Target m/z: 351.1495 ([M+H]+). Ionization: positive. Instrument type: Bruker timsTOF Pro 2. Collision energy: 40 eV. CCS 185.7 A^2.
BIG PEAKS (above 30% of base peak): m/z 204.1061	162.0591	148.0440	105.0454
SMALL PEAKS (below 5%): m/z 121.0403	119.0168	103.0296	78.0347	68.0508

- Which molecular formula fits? C16H22N4O3S
- Structure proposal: CCCCN(Cc1nc(-c2cccnc2)no1)C1CCS(=O)(=O)C1
